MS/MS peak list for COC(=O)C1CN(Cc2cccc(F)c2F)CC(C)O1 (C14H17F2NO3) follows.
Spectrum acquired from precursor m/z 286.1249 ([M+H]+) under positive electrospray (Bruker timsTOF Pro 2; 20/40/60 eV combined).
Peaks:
#m/z;INTENSITY;ion
286.125;38;C14H18F2NO3+
228.083;3;C11H12F2NO2+
226.104;15;C12H14F2NO+
196.094;2;C11H12F2N+
127.036;100;C7H5F2+
107.030;6;C7H4F+
101.020;10;
CCS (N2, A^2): 164.0
